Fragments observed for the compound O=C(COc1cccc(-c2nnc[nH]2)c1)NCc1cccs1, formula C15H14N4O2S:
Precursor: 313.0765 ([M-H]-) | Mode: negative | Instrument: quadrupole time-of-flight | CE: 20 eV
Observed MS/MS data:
Medium, 5–30 % | 132.0460 [C8H6NO-], 138.0021 [C6H4NOS-]
Strong, > 30 % | 118.0298 [C7H4NO-], 160.0518 [C8H6N3O-], 174.0673 [C9H8N3O-], 313.0767 [C15H13N4O2S-]
